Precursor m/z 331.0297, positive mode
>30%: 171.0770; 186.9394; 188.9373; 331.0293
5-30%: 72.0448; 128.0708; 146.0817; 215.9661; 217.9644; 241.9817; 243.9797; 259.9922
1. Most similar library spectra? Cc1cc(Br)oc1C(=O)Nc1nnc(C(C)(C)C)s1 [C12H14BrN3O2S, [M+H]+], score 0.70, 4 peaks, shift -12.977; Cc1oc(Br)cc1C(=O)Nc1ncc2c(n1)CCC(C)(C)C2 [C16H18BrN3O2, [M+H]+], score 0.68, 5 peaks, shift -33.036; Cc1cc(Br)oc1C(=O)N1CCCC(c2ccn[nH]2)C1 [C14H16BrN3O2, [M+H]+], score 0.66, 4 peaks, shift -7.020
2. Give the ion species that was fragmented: [M+H]+
3. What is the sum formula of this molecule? C12H15BrN2O4
4. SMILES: CNC(=O)COC1CN(C(=O)c2oc(Br)cc2C)C1
5. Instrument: Bruker timsTOF Pro 2
6. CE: 20 eV
7. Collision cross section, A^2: 163.6
